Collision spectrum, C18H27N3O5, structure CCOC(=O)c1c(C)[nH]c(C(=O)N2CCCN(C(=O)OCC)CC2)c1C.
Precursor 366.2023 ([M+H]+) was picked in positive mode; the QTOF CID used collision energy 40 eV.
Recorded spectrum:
Abundant [> 30 %]	127.0869 [C6H11N2O+], 166.0504 [C8H8NO3+], 173.1291 [C8H17N2O2+], 194.0819 [C10H12NO3+]
Less abundant [5–30 %]	99.0556 [C4H7N2O+], 99.0918 [C5H11N2+], 102.0553 [C4H8NO2+], 148.0396 [C8H6NO2+]
Low abundance [≤ 5 %]	84.0807 [C5H10N+], 101.1074 [C5H13N2+], 120.0447 [C7H6NO+], 130.0869 [C6H12NO2+]
CCS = 186.9
